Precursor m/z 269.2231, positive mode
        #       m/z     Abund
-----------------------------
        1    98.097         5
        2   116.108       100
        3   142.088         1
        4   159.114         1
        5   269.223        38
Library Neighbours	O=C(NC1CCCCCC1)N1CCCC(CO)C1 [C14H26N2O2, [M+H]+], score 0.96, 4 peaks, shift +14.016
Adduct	[M+H]+
Formula	C15H28N2O2
Fragments	116.108 C6H14NO+, 98.097 C6H12N+
Groups	alcohol; urea; piperidine
Name	N-(2,3-dimethylcyclohexyl)-3-(hydroxymethyl)piperidine-1-carboxamide
Smiles	CC1CCCC(NC(=O)N2CCCC(CO)C2)C1C
Instrument	Bruker timsTOF Pro 2
Collision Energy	20 eV
Ccs	167.0
